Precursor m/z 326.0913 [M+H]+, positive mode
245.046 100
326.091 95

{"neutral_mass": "325.0843", "formula": "C15H12ClN7", "groups": "benzene ring; pyrazole; pyrimidine; aryl chloride", "smiles": "c1(C)cc(N)n(-c2ncnc3c2cnn3-c2cccc(Cl)c2)n1", "instrument": "Orbitrap ID-X", "collision_energy": "NCE 45%"}
